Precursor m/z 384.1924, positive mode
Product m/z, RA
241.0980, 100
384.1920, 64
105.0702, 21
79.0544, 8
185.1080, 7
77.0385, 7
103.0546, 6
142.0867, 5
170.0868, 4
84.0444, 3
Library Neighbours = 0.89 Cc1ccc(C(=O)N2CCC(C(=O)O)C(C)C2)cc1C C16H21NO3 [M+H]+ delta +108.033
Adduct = [M+H]+
Candidate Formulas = C21H25N3O4 (+1.6 ppm), C21H28ClF2NO (+6.2 ppm), C13H27ClF5N5 (-6.2 ppm), C17H27FN5O2P (-9.2 ppm), C17H35ClNO2PS (+9.5 ppm); 69 CHNOPSFCl formulas within 10 ppm
Formula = C21H25N3O4
Precursor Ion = C21H26N3O4+
Fragments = 241.0980 C14H13N2O2+; 185.1080 C12H13N2+; 142.0867 C7H12NO2+; 105.0702 C8H9+; 103.0546 C8H7+; 79.0544 C6H7+; 77.0385 C6H5+
Diagnostic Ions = 77.0385 = phenyl
Smiles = Cc1cccc(Oc2ncccc2NC(=O)C(=O)N2CC(C)OC(C)C2)c1C
Name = 2-(2,6-dimethylmorpholin-4-yl)-N-[2-(2,3-dimethylphenoxy)pyridin-3-yl]-2-oxoacetamide
Instrument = Bruker timsTOF Pro 2
Collision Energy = 20/40/60 eV combined
Ccs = 203.5
